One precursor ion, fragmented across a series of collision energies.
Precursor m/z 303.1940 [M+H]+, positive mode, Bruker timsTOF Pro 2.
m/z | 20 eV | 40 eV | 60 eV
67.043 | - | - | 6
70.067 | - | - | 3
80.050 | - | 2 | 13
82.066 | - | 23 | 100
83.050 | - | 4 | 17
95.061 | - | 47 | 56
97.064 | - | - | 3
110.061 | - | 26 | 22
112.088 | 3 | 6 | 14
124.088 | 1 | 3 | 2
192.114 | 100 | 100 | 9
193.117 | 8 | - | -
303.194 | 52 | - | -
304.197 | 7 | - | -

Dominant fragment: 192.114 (C10H14N3O+) at low energy, 82.066 (C5H8N+) at high energy.
fragments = 192.114 C10H14N3O+, 112.088 C5H10N3+, 95.061 C5H7N2+, 82.066 C5H8N+, 80.050 C5H6N+
formula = C15H22N6O
smiles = CCc1nnc(CN2CCC(c3nc(C4CC4)no3)C2)n1C
name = 3-cyclopropyl-5-{1-[(5-ethyl-4-methyl-4H-1,2,4-triazol-3-yl)methyl]pyrrolidin-3-yl}-1,2,4-oxadiazole
